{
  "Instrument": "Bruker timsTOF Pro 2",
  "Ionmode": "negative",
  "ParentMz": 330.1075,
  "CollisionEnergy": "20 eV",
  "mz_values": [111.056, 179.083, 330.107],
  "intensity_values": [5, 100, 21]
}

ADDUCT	[M-H]-
NEUTRAL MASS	331.1144
FORMULA	C14H16F3N3O3
FRAGMENTS	179.083 C9H11N2O2-, 111.056 C5H7N2O-
SMILES	O=C(NC1(C(F)(F)F)CC1)N1CCN(C(=O)c2ccco2)CC1
NAME	4-(furan-2-carbonyl)-N-[1-(trifluoromethyl)cyclopropyl]piperazine-1-carboxamide
